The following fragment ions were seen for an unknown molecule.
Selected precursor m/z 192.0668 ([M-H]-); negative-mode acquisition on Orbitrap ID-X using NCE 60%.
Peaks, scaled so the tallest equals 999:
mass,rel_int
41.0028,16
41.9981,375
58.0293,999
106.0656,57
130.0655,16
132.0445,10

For [M-H]- the neutral molecule weighs 192.0668 + 1.0073 = 193.0741.
3 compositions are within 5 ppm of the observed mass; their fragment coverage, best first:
C10H11NO3 +0.9 ppm, 98%
C7H12FNO4 -5.0 ppm, 94%
C8H13F2NS +2.1 ppm, 4%
On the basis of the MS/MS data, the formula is C10H11NO3 (+0.9 ppm; 6 rings and double bonds).
Interpreting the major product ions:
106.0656 C7H8N-, loss of C3H2O3
58.0293 C2H4NO-, loss of C8H6O2
41.9981 CNO-, loss of C9H10O2; cyanate
The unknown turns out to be 3-acetamido-4-methylbenzoic acid; its formula is C10H11NO3 and its SMILES is CC(=O)Nc1cc(C(=O)O)ccc1C.
